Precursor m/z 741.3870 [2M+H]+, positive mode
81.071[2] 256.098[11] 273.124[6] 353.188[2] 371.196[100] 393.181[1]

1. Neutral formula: C21H26N2O4
2. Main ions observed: 371.196 C21H27N2O4+, 273.124 C15H17N2O3+, 256.098 C15H14NO3+
3. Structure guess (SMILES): C1COC(CCNC(=O)c2ccc3c(c2)C(=O)N(C2CCCCC2)C3=O)C1
4. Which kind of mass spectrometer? Bruker timsTOF Pro 2
5. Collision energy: 20/40/60 eV combined
6. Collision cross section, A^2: 267.8
